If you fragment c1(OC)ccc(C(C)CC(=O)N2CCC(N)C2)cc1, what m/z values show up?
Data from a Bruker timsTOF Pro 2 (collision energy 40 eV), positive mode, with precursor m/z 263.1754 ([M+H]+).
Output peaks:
big peaks (> 30 %): 135.0810 [C9H11O+]. mid-size peaks (5–30 %): 70.0651 [C4H8N+] / 79.0541 [C6H7+] / 87.0918 [C4H11N2+] / 103.0544 [C8H7+] / 105.0701 [C8H9+] / 120.0571 [C8H8O+]. small peaks (≤ 5 %): 77.0383 [C6H5+].
